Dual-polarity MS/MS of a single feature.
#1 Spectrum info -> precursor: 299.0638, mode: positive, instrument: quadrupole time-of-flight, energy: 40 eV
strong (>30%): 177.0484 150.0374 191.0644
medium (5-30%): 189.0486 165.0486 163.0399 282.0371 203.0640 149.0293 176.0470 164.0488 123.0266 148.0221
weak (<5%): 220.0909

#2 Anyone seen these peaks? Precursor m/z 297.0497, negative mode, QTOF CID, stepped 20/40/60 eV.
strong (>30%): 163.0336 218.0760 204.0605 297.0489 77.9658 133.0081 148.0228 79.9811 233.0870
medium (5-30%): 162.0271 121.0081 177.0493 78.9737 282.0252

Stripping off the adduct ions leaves 298.0565 from 299.0638 as [M+H]+; 298.0570 from 297.0497 as [M-H]-.
1. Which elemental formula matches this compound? C11H14N4O2S2
2. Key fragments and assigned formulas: from the [M-H]- precursor, 218.0760 C11H12N3S-, 204.0605 C10H10N3S-, 163.0336 C8H7N2S-, 133.0081 C3H5N2O2S-, 77.9658 NO2S-
3. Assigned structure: NS(=O)(=O)NC1CN(c2nc3c(C)cccc3s2)C1
